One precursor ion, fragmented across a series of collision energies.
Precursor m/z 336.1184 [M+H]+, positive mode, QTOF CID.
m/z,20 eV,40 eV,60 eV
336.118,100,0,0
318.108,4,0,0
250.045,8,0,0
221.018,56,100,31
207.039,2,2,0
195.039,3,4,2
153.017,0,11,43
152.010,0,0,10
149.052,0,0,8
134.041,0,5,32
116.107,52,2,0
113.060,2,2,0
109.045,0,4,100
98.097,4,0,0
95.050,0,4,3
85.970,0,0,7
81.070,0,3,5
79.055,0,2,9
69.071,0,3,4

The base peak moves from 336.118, C16H19FN3O2S+, at the lowest energy to 109.045, C7H6F+, at the highest.
Question: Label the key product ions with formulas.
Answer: 221.018 C10H6FN2OS+; 116.107 C6H14NO+; 109.045 C7H6F+
Question: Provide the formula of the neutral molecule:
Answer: C16H18FN3O2S
Question: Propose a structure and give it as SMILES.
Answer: CC(C)(O)C1CN(C(=O)Nc2ncc(-c3ccccc3F)s2)C1
Question: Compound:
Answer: N-[5-(2-fluorophenyl)-1,3-thiazol-2-yl]-3-(2-hydroxypropan-2-yl)azetidine-1-carboxamide
